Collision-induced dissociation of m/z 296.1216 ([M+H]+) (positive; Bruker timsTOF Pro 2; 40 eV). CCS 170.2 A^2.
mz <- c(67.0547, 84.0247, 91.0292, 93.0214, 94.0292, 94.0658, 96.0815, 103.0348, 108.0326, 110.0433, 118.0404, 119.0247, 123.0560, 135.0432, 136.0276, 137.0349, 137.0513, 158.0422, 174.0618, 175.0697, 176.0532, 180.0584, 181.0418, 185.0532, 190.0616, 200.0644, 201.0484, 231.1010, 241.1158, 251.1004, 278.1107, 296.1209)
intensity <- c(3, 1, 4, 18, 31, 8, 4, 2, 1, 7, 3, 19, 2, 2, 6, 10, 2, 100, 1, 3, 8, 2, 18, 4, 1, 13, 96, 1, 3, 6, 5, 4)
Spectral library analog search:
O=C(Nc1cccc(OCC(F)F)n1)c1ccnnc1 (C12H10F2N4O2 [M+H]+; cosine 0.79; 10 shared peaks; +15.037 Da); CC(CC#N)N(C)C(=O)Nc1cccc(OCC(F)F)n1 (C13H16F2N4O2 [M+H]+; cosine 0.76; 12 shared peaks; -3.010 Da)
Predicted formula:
C14H15F2N3O2
Canonical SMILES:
FC(F)COc1cccc(NC(=O)C2(C#N)CCCC2)n1
